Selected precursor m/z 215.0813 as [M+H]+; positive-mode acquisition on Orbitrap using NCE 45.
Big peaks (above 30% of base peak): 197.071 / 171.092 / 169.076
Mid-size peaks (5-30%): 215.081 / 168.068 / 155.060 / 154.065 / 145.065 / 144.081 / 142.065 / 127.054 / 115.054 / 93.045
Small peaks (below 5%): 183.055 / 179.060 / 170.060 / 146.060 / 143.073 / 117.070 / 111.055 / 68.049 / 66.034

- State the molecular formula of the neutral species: C12H10N2O2
- SMILES: Nc1c(C(=O)O)ccnc1-c1ccccc1
- What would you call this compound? 3-amino-2-phenylpyridine-4-carboxylic acid
